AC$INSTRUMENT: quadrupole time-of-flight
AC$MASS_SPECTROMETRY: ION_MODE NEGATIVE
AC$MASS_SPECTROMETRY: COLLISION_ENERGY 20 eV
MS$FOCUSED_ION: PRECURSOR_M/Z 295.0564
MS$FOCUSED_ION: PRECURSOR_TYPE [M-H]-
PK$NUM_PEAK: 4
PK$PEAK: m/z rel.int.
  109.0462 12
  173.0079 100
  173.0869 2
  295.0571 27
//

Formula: C13H13FN2O3S
Fragments: 173.0079 C7H6FO2S-; 109.0462 C7H6F-
Rdbe: 8
Groups: sulfonamide, benzene ring, aryl fluoride
Smiles: Cc1ccc(S(=O)(=O)Nc2nocc2C2CC2)cc1F
